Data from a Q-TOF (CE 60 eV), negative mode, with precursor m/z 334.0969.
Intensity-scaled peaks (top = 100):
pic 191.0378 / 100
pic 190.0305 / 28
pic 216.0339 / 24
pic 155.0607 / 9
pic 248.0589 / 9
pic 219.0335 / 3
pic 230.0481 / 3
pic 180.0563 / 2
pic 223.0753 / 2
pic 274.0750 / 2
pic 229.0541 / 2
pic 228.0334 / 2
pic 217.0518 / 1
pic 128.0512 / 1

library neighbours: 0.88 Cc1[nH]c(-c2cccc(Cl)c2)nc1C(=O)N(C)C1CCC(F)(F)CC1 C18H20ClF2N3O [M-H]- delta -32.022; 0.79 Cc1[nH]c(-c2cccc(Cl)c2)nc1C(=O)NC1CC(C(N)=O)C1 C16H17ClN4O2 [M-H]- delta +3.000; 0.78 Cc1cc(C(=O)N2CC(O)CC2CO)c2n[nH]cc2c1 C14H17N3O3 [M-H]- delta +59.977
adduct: [M-H]-
neutral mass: 335.1037
formula: C16H18ClN3O3
smiles: c1cc(Cl)cc(-c2nc(C(=O)N(C)C3COCC3O)c(C)[nH]2)c1
